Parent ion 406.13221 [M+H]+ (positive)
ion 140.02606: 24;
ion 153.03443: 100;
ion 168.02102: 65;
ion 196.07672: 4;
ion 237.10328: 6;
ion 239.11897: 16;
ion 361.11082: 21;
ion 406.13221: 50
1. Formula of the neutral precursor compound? C20H21ClFN3O3
2. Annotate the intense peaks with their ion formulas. 361.11082 C19H19ClFN2O2+; 239.11897 C12H16FN2O2+; 168.02102 C8H7ClNO+; 153.03443 C8H6FO2+; 140.02606 C7H7ClN+
3. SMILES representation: COc1ccc(F)cc1C(=O)N1CCN(C(C(N)=O)c2ccc(Cl)cc2)CC1
4. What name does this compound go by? 2-(4-chlorophenyl)-2-[4-(5-fluoro-2-methoxybenzoyl)piperazin-1-yl]acetamide
5. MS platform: Orbitrap ID-X
6. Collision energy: 20% (normalized)
